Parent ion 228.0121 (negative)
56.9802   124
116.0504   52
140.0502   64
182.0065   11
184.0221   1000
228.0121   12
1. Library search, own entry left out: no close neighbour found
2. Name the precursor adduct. [M-H]-
3. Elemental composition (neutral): C12H7NO2S
4. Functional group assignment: carboxylic acid, benzene ring, pyridine, thiophene
5. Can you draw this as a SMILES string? O=C(O)c1cc2cc3ccccc3nc2s1
6. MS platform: Orbitrap ID-X, MSn scans merged into one pseudo-MS2
7. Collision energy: NCE 15/20/40/60 merged
